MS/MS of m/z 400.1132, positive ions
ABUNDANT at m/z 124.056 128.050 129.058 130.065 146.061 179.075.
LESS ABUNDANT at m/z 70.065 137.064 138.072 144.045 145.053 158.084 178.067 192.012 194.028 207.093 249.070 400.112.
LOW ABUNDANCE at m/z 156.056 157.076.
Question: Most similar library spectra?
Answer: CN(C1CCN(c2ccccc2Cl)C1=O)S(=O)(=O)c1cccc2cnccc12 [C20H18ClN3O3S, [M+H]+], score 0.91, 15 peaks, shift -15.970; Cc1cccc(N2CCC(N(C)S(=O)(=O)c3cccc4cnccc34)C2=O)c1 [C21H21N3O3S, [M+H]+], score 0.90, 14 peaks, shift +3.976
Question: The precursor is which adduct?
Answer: [M+H]+
Question: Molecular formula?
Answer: C20H18FN3O3S
Question: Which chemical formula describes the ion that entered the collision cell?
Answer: C20H19FN3O3S+
Question: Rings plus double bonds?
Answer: 13
Question: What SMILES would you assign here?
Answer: CN(C1CCN(c2ccccc2F)C1=O)S(=O)(=O)c1cccc2cnccc12
Question: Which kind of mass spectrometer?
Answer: Bruker timsTOF Pro 2
Question: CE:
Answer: 40 eV
Question: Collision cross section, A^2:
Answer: 190.6
